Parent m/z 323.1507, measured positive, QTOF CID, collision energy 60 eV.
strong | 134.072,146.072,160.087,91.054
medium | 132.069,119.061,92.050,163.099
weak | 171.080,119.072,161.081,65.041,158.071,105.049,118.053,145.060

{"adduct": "[M+H]+", "formula": "C18H18N4O2", "smiles": "CC(=O)Nc1cccc(NCc2noc(Cc3ccccc3)n2)c1"}
